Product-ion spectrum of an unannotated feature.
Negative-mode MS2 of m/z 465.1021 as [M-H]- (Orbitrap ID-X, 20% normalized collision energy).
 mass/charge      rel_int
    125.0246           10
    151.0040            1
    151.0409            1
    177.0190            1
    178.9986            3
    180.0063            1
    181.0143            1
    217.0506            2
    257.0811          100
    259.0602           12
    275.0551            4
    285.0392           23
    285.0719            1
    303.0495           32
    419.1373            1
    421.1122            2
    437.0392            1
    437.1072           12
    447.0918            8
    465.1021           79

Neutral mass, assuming [M-H]-: 465.1021 + 1.0073 = 466.1094 Da.
Searched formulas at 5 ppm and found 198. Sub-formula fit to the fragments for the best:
C18H22N6O5S2 +0.1 ppm, 84%
C20H25F3O5S2 -0.4 ppm, 84%
C16H16F2N10O3S -0.4 ppm, 84%
C14H19FN6O11 -0.4 ppm, 84%
C21H22O12 -3.8 ppm, 90%
Selected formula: C21H22O12 (error -3.8 ppm, RDBE 11).
The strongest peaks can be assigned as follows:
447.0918 C21H19O11-, loss of water (H2O)
437.1072 C20H21O11-, loss of carbon monoxide (CO)
303.0495 C15H11O7-, loss of an anhydrohexose (C6H10O5)
285.0392 C15H9O6-, loss of a hexose (C6H12O6)
275.0551 C14H11O6-, loss of C7H10O6
259.0602 C14H11O5-, loss of C7H10O7
257.0811 C15H13O4-, loss of C6H8O8
178.9986 C8H3O5-, loss of C13H18O7
125.0246 C6H5O3-, loss of C15H16O9
It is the C21H22O12 compound drawn as c1(OC2OC(CO)C(O)C(O)C2O)cc(C2Oc3cc(O)cc(O)c3C(=O)C2O)ccc1O.
Natural-product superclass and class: Shikimates and Phenylpropanoids / Flavonoids
